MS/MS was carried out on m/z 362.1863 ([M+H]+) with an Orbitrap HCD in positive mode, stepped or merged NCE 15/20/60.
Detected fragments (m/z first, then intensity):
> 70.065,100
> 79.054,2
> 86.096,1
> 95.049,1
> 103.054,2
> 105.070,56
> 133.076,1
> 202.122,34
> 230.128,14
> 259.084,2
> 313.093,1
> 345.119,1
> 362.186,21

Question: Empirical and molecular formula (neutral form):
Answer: C22H23N3O2
Question: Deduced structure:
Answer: c1ccc(C(C)C(=O)N2CCCC2c2nc(-c3cccc(C)c3)no2)cc1
Question: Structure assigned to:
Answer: 1-{2-[3-(3-METHYLPHENYL)-1,2,4-OXADIAZOL-5-YL]PYRROLIDIN-1-YL}-2-PHENYLPROPAN-1-ONE
